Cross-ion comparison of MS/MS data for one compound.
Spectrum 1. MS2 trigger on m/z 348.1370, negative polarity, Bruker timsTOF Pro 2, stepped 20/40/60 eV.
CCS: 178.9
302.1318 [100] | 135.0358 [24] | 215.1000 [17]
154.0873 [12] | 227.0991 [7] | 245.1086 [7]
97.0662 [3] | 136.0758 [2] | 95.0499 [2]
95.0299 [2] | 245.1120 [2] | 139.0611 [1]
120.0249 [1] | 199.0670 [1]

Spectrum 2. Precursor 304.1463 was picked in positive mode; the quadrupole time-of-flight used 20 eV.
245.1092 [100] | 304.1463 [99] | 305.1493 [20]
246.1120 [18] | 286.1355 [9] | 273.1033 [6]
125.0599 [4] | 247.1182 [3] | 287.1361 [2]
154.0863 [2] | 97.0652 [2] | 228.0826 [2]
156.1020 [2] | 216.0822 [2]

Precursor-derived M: 303.1388 from 348.1370 as [M+HCOO]-, 303.1390 from 304.1463 as [M+H]+.
Formula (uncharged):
C16H18FN3O2
Peak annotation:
from the [M+H]+ precursor, 286.1355 C16H17FN3O+; 273.1033 C15H14FN2O2+; 245.1092 C14H14FN2O+; 125.0599 C7H9O2+
In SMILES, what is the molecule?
CNC(=O)C12CCOCC1CN(c1ccc(F)cc1C#N)C2
Q: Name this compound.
(3aR,7aR)-2-(2-cyano-4-fluorophenyl)-N-methyl-octahydropyrano[3,4-c]pyrrole-7a-carboxamide
